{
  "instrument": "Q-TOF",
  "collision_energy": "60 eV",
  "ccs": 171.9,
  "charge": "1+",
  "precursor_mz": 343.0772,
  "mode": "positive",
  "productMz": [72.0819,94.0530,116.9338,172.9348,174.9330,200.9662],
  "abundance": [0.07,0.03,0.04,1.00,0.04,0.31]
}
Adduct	[M+H]+
Neutral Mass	342.0691
Precursor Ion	C13H20BrN4O2+
Fragments	200.9662 C6H6BrN2O+; 172.9348 C4H2BrN2O+; 94.0530 C5H6N2+; 72.0819 C4H10N+
Formula	C13H19BrN4O2
Rdbe	6
Groups	amide, pyrrolidine, pyrazole, aryl bromide
Smiles	C1CCN(C(=O)C(C)NC(=O)c2c(Br)cnn2CC)C1
